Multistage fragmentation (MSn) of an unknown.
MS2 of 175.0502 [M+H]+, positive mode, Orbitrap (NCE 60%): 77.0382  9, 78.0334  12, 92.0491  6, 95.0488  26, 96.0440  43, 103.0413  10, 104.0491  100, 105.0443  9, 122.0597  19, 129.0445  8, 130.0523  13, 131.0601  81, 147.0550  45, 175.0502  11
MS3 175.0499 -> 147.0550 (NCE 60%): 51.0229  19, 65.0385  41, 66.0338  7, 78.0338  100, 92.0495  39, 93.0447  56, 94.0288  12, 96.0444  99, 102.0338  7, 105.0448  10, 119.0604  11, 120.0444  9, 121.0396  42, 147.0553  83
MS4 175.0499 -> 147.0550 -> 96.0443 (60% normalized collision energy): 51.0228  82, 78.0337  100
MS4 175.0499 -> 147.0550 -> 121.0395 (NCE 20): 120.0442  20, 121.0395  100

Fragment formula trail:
C9H7N2O2+ -(CO)-> C8H7N2O+ -(C3HN)-> C5H6NO+
C9H7N2O2+ -(CO)-> C8H7N2O+ -(C2H2)-> C6H5N2O+
Suggest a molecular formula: C9H6N2O2
Assigned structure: O=C(O)c1ccnc2ncccc12
